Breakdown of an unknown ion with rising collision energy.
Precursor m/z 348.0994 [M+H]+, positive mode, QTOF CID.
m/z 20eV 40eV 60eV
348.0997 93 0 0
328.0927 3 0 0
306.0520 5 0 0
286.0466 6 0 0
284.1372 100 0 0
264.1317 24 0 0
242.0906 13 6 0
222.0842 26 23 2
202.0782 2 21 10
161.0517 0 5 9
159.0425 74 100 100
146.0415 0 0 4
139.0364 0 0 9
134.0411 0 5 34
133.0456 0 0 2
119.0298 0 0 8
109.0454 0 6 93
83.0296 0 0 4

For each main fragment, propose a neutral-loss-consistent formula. 159.0425 C8H6F3+
Proposed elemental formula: C14H16F3N3O2S
Predicted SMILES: CCCn1c(C)nnc1S(=O)(=O)Cc1ccccc1C(F)(F)F
